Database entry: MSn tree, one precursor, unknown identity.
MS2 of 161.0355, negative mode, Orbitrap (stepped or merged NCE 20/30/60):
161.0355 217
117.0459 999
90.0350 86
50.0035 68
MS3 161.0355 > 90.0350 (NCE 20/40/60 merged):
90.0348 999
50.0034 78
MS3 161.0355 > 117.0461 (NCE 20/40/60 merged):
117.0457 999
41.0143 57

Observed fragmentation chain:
C8H5N2O2- -(CO2)-> C7H5N2-
Precursor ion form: [M-H]-
From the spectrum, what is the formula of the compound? C8H6N2O2
Molecular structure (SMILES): O=C(O)c1ccc2cn[nH]c2c1
Name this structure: 1H-Indazole-6-carboxylic acid
